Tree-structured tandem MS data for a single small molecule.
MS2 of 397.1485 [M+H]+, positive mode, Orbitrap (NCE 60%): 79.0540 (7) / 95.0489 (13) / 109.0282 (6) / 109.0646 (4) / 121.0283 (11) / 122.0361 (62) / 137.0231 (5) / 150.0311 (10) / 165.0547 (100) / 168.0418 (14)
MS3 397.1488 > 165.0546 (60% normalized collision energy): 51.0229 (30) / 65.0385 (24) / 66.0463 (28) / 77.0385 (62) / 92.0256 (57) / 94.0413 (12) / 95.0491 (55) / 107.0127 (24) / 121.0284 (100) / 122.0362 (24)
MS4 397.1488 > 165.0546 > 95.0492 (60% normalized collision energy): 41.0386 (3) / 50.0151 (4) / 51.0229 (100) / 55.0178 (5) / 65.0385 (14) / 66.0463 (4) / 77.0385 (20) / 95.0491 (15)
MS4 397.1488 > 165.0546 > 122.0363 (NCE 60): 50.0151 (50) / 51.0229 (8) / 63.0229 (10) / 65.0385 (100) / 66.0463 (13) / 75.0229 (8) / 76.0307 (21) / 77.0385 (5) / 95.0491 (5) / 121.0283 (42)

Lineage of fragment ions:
C18H20F3N4O3+ -(C9H11F3N4)-> C9H9O3+ -(C3H2O2)-> C6H7O+
C18H20F3N4O3+ -(C9H11F3N4)-> C9H9O3+ -(C2H3O)-> C7H6O2+
formula	C18H19F3N4O3
smiles	FC(F)(F)c1ccc(N2CCN(C(=O)c3cccc(OC)c3OC)CC2)nn1
